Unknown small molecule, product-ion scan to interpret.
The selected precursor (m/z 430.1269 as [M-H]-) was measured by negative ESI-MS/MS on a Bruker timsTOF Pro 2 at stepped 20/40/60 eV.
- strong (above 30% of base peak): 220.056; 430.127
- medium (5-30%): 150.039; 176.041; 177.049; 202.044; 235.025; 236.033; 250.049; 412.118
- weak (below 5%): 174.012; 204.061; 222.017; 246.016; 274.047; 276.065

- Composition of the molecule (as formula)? C21H25N3O3S2
- Anyone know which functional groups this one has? alcohol; methoxy; aniline nitrogen; thioether; benzene ring; thiophene; pyrimidine
- Elucidated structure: COc1ccc(COCC(O)CSc2nc(N)c3c4c(sc3n2)CCCC4)cc1
